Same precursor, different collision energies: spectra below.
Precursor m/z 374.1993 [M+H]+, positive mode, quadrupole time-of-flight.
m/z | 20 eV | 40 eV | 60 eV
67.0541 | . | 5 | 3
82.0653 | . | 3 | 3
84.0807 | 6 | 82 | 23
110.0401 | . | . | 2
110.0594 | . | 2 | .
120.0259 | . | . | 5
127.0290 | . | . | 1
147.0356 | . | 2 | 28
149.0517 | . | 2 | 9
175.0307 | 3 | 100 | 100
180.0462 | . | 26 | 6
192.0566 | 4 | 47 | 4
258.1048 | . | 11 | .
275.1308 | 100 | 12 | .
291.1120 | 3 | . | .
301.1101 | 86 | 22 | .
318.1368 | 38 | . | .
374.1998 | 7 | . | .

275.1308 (C14H16FN4O+) rules the low-energy spectrum, and 175.0307 (C9H4FN2O+) rules the high-energy one.
1. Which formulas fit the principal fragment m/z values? 318.1368 C15H17FN5O2+, 301.1101 C15H14FN4O2+, 275.1308 C14H16FN4O+, 258.1048 C14H13FN3O+, 192.0566 C9H7FN3O+, 175.0307 C9H4FN2O+, 147.0356 C8H4FN2+, 84.0807 C5H10N+
2. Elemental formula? C19H24FN5O2
3. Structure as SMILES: CC(C)(C)NC(=O)N1CCC(NC(=O)c2cc3nccnc3cc2F)CC1
